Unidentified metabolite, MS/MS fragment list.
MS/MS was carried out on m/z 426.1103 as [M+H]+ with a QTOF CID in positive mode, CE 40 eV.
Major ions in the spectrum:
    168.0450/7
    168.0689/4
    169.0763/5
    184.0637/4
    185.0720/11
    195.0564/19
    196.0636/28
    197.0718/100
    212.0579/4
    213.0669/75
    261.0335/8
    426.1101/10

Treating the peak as [M+H]+ leaves a neutral of 426.1103 - 1.0073 = 425.1030 Da.
Filtering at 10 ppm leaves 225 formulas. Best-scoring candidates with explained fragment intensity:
C19H16ClF4N5 0.0 ppm, 100%
C14H13F6N7O2 -1.1 ppm, 100%
C25H11N7O +1.2 ppm, 100%
C22H12FN7O2 -1.5 ppm, 100%
C19H18F3N3O3S +2.2 ppm, 100%
Same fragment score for C19H18F3N3O3S and C25H11N7O; reported formula C19H18F3N3O3S (error +2.2 ppm, RDBE 11).
Working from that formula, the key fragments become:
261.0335 C12H9N2O3S+, loss of C7H10F3N
196.0636 C12H8N2O+, loss of C7H11F3NO2S
169.0763 C11H9N2+, loss of C8H10F3NO3S
Conclusion: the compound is CC1(C)C(C(F)(F)F)CCN1S(=O)(=O)c1cnc2onc(-c3ccccc3)c2c1, formula C19H18F3N3O3S.
